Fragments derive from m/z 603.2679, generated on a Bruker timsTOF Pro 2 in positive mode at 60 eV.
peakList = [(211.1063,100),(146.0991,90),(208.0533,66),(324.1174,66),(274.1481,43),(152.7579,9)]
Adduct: [2M+H]+
Formula: C17H19NO4
Fragments: 208.0533 C14H8O2+
Smiles: C1c2ccccc2C1C(=O)N1CC2COCCC2(C(=O)O)C1
